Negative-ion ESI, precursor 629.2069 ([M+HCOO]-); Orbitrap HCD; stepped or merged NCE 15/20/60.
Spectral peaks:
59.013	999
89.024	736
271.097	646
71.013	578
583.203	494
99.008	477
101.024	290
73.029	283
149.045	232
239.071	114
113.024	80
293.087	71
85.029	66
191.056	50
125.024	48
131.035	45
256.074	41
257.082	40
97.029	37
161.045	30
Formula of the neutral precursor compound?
C27H36O14
Report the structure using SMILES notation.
COc1c2c(cc3oc(C)cc(=O)c13)OC(C(C)(C)OC1OC(COC3OCC(O)(CO)C3O)C(O)C(O)C1O)C2
